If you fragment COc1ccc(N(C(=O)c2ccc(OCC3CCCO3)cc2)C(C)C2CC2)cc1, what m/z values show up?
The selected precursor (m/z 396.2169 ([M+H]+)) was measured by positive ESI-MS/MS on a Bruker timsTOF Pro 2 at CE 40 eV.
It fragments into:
{"productMz": [67.055, 69.070, 85.065, 93.034, 121.029, 122.061, 124.076, 205.086, 226.087, 244.097, 328.155],
 "intensity": [2, 4, 21, 2, 100, 5, 4, 39, 4, 24, 22]}
